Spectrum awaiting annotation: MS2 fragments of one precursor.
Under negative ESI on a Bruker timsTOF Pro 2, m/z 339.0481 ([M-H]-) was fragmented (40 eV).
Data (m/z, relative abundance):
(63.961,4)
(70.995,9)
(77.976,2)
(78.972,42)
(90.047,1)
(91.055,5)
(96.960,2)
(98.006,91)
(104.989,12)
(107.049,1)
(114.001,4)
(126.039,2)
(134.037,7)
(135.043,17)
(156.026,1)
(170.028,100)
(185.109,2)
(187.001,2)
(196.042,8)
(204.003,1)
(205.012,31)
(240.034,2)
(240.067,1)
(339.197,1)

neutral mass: 340.0551
precursor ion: C14H15N2O4S2-
formula: C14H16N2O4S2
smiles: Cc1csc(C(C)NS(=O)(=O)Cc2ccc(C(=O)O)cc2)n1
